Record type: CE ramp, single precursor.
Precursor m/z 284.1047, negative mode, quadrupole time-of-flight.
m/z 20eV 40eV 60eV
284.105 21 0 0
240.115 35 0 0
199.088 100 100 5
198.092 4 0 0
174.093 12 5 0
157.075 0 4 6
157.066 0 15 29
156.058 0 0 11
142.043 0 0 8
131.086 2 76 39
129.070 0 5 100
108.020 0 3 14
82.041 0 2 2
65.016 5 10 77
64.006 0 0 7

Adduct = [M-H]-
Fragments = 240.115 C14H14N3O-; 174.093 C11H12NO-; 157.066 C11H9O-; 131.086 C10H11-; 129.070 C10H9-; 108.020 C4H2N3O-; 65.016 C3HN2-
Formula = C15H15N3O3
Smiles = Cc1cccc(C2CC2C(=O)Nc2cc(C(=O)O)[nH]n2)c1
Name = rac-3-[(1R,2R)-2-(3-methylphenyl)cyclopropaneamido]-1H-pyrazole-5-carboxylic acid
